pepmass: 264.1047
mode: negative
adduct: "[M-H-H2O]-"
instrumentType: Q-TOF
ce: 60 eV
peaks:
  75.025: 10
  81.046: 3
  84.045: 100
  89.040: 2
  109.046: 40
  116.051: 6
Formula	C14H21NO3S
Smiles	CN(CC1(O)CCCC1)S(=O)(=O)Cc1ccccc1
